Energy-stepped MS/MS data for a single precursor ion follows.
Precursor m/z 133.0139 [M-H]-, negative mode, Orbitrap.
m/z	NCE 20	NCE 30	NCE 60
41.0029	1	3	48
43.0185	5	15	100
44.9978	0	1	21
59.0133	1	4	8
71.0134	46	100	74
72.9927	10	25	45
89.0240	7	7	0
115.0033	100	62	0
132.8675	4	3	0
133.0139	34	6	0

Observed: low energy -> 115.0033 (C4H3O4-) base peak; high energy -> 43.0185 (C2H3O-) base peak.
{"formula": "C4H6O5", "smiles": "O=C(O)CC(O)C(=O)O", "name": "malic acid", "reported_from": "Vaccinium macrocarpon, Caenorhabditis elegans and others"}
